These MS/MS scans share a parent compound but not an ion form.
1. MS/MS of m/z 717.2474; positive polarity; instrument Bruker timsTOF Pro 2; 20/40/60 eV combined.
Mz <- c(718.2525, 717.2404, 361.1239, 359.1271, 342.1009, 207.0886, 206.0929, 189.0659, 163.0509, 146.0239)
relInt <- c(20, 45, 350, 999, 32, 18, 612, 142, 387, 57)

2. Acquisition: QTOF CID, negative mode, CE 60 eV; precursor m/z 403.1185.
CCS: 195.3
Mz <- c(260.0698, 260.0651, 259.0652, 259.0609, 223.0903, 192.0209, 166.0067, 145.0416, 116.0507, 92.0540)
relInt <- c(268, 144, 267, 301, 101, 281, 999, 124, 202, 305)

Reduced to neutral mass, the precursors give 358.1201 from 717.2474 as [2M+H]+, 358.1203 from 403.1185 as [M+HCOO]-.
1. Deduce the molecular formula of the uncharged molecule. C18H19ClN4O2
2. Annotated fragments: from the [2M+H]+ precursor, 359.1271 C18H20ClN4O2+, 206.0929 C10H12N3O2+, 189.0659 C10H9N2O2+, 163.0509 C8H7N2O2+, 146.0239 C8H4NO2+
3. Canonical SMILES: NC(=O)Nc1cccc(C(=O)N2CCNCC2c2cccc(Cl)c2)c1
